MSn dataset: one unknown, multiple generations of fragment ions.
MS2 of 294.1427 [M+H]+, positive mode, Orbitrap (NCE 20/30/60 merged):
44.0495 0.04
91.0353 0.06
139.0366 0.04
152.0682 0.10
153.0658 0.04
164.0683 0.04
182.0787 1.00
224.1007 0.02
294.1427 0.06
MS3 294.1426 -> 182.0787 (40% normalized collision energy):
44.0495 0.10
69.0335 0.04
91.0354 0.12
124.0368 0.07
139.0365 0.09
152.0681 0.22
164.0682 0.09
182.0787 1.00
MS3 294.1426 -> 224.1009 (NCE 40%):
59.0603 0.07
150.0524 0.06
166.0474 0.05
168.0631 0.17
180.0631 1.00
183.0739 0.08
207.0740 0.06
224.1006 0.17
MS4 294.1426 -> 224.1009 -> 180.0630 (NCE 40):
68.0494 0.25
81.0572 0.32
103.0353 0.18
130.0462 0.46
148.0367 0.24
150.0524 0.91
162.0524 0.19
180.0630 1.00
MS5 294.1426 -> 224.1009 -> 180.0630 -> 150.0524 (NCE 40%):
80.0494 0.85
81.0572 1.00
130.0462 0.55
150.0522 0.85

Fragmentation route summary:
C12H19F3N3O2+ -(C5H8N2O)-> C7H11F3NO+
C12H19F3N3O2+ -(C4H6O)-> C8H13F3N3O+ -(CH4N2)-> C7H9F3NO+ -(CH2O)-> C6H7F3N+
Neutral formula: C12H18F3N3O2. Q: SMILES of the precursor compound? n1oc(CCC)nc1CN1CCCC(O)(C(F)(F)F)C1.
